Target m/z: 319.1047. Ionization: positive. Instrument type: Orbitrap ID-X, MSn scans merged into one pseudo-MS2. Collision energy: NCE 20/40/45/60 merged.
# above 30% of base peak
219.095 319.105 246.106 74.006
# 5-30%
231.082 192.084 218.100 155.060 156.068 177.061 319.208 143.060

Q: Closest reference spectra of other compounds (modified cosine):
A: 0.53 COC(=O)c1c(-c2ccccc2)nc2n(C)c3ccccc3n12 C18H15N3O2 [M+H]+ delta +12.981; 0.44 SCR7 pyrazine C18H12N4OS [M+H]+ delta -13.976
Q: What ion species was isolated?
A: [M+H]+
Q: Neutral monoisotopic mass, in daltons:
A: 318.0973
Q: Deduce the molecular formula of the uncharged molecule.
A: C15H18N4S2
Q: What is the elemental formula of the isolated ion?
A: C15H19N4S2+
Q: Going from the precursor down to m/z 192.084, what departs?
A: C4H5N3S
Q: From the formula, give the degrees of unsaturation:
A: 9
Q: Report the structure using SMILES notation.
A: CSc1nncc(-c2cc3c(c(SC)n2)CCCCC3)n1
